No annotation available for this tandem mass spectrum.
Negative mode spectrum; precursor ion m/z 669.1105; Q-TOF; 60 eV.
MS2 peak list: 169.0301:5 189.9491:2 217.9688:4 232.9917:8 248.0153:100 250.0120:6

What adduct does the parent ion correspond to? [2M-H]-. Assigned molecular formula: C13H18ClNO5S. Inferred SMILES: CCN(C(C)CC(=O)O)S(=O)(=O)c1ccc(OC)c(Cl)c1.
